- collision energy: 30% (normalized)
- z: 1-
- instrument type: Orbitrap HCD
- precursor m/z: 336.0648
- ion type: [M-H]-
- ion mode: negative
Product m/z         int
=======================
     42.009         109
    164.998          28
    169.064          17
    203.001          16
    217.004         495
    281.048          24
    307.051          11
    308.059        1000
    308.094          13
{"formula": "C17H12ClN5O", "smiles": "Cc1ccc(-n2nnnc2C(C#N)C(=O)c2cccc(Cl)c2)cc1"}
